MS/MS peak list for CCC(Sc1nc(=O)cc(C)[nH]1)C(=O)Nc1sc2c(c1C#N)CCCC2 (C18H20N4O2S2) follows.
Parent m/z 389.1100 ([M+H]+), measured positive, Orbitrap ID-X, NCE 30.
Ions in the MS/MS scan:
372.0837 = 24 (C18H18N3O2S2+); 344.0522 = 70 (C16H14N3O2S2+); 343.0443 = 12 (C16H13N3O2S2+); 338.0956 = 6; 247.0900 = 51 (C13H15N2OS+); 211.0534 = 81 (C9H11N2O2S+); 205.0430 = 7 (C10H9N2OS+); 183.0584 = 100 (C8H11N2OS+); 179.0636 = 23 (C9H11N2S+)
